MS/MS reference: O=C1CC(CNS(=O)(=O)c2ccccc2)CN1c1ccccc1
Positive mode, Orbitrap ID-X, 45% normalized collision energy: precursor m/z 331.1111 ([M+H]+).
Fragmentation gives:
mz,intensity
95.0487,100
106.0647,93
107.0725,82
141.0000,42
105.0443,41
84.0440,22
93.0569,16
77.0382,13
173.0833,13
144.0803,13
160.0753,10
53.0383,9
174.0910,8
55.0539,8
190.1096,7
125.0050,6
